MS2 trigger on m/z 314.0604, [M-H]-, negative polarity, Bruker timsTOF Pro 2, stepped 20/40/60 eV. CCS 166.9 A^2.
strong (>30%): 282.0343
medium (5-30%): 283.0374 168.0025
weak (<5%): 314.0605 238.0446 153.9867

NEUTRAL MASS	315.0674
FORMULA	C14H15ClFNO4
FRAGMENTS	282.0343 C13H10ClFNO3-, 168.0025 C8H4ClFN-
NEUTRAL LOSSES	CH4O (methanol) to 282.0343
NAME	methyl 2-(4-chloro-3-fluorophenyl)-2-[(oxolan-3-yl)formamido]acetate
SMILES	O=C(OC)C(NC(=O)C1CCOC1)c1ccc(Cl)c(F)c1
